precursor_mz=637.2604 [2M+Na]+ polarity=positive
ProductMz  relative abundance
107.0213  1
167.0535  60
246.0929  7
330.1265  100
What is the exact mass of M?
307.1354
What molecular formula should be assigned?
C15H21N3O2S
Major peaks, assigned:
246.0929 C12H17NNaOS+
Can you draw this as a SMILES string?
C(CC)c1cc(C(=O)NC(C)(C)c2noc(C)n2)sc1C
Compound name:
5-methyl-N-[2-(5-methyl-1,2,4-oxadiazol-3-yl)propan-2-yl]-4-propylthiophene-2-carboxamide
Instrument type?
Bruker timsTOF Pro 2
Energy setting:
60 eV
CCS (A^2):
252.7
